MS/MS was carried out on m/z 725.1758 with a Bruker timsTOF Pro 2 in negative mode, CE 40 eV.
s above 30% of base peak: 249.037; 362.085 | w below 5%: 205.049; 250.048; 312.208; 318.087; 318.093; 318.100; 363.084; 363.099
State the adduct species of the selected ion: [2M-H]-. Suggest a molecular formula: C18H15F2NO5. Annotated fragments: 362.085 C18H14F2NO5-. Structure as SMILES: O=C(O)C1COCCN1C(=O)c1ccc(Oc2ccc(F)c(F)c2)cc1.
